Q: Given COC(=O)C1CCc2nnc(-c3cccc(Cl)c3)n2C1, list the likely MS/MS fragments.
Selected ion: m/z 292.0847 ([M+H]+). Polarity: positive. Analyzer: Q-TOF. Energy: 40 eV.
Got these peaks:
78.034 = 5
95.061 = 8
138.011 = 18
165.022 = 4
192.033 = 6 <C9H7ClN3+>
193.040 = 4
206.049 = 7 <C10H9ClN3+>
217.041 = 4
218.048 = 7 <C11H9ClN3+>
230.049 = 8 <C12H9ClN3+>
232.064 = 100 <C12H11ClN3+>
260.059 = 18 <C13H11ClN3O+>
292.085 = 36 <C14H15ClN3O2+>
